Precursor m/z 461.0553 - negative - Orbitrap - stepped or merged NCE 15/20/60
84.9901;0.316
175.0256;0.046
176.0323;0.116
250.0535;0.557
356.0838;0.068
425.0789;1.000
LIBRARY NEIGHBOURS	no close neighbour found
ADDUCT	[M+Cl]-
FORMULA	C19H17F3N2O4S
FRAGMENTS	425.0789 C19H16F3N2O4S-; 356.0838 C18H16N2O4S-; 250.0535 C12H12NO3S-; 84.9901 CF3O-
NEUTRAL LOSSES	ClH (hydrogen chloride) to 425.0789
SMILES	C1Cc2cc(S(=O)(=O)Nc3ccc(OC(F)(F)F)cc3)cc3c2N(CCC3)C1=O
